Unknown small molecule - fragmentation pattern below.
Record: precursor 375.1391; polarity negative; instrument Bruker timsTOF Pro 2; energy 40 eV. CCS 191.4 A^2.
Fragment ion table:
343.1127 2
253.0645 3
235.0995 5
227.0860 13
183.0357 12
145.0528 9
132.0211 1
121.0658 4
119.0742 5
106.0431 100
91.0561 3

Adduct [M-H]- -> M = 375.1391 + 1.0073 = 376.1464 Da
formula_candidates=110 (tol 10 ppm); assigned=C19H24N2O4S; error=+1.9 ppm; rdbe=9
The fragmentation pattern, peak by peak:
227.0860 C10H15N2O2S-, loss of C9H8O2
183.0357 C8H9NO2S-, loss of C11H14NO2
121.0658 C8H9O-, loss of C11H14N2O3S
119.0742 C8H9N-, loss of C11H14NO4S
106.0431 C7H6O-, loss of C12H17N2O3S
Fragment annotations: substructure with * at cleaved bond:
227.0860 *Nc1cc(S(=O)(=O)N(C)C)cc(C)c1C
183.0357 *Nc1cc(S(*)(=O)=O)cc(C)c1C
121.0658 *Cc1ccccc1OC
119.0742 *Nc1cc(*)cc(C)c1C
Result: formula C19H24N2O4S, SMILES COc1ccccc1CC(=O)Nc1cc(S(=O)(=O)N(C)C)cc(C)c1C
